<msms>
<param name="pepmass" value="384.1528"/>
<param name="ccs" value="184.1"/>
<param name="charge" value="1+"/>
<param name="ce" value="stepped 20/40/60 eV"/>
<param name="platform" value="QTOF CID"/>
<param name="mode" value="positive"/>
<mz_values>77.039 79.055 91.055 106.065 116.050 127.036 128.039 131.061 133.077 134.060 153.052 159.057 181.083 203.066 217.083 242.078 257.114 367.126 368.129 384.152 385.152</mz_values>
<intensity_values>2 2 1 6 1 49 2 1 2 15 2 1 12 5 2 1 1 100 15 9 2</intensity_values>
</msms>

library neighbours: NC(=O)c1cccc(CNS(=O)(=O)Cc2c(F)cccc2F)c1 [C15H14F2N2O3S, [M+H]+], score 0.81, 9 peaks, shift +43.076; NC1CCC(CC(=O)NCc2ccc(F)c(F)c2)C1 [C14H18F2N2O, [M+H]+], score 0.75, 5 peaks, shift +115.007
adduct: [M+H]+
formula: C21H19F2N3O2
rdbe: 13
smiles: NC(=O)c1cccc(Cc2noc(C3(c4cc(F)cc(F)c4)CCCC3)n2)c1
